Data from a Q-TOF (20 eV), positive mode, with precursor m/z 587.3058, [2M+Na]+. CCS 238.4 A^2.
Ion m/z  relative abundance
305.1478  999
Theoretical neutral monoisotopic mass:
282.1580
Chemical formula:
C14H22N2O4
Which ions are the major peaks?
305.1478 C14H22N2NaO4+
What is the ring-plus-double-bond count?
5
